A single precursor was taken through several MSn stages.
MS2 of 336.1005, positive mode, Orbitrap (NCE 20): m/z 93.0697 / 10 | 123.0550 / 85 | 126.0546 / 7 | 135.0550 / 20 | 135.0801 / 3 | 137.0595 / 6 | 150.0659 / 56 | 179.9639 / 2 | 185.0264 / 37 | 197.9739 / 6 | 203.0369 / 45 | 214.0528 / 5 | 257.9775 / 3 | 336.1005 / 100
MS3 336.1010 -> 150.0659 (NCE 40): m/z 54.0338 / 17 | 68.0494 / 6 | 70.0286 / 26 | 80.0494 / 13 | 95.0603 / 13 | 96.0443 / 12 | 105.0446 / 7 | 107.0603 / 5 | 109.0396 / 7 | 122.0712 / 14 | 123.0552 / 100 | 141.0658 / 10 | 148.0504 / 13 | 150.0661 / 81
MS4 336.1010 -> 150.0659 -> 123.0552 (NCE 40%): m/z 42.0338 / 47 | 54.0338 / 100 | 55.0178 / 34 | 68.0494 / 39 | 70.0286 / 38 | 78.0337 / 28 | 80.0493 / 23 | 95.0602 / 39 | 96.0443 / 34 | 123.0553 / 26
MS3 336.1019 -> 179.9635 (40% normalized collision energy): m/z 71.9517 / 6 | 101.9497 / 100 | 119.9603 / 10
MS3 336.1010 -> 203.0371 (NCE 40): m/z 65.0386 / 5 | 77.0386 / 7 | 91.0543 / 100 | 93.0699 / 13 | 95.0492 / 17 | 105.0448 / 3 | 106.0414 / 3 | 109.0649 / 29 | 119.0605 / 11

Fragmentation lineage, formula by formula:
C15H18N3O4S+ -(C8H10O3S)-> C7H8N3O+ -(CHN)-> C6H7N2O+
{"adduct": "[M+H]+", "formula": "C15H17N3O4S", "smiles": "O=S(=O)(c1cc(C)ccc1OC)N1CCc2nc[nH]c(=O)c2C1"}
